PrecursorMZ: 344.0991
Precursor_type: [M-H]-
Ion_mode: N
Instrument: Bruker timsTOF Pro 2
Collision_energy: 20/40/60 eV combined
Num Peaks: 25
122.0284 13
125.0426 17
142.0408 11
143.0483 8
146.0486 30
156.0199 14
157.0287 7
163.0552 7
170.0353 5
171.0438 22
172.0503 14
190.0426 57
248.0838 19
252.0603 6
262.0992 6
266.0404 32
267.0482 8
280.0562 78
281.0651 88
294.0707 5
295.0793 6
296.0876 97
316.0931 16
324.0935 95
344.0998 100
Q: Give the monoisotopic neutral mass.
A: 345.1060
Q: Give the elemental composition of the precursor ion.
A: C16H15FN5OS-
Q: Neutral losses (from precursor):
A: FH (hydrogen fluoride) to 324.0935
Q: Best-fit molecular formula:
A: C16H16FN5OS
Q: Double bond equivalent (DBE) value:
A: 11
Q: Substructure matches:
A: amide; benzene ring; thiophene; aryl fluoride
Q: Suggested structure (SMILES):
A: n1nc(C)n(-c2ccc(F)c(NC(=O)c3cc(CC)c(C)s3)c2)n1
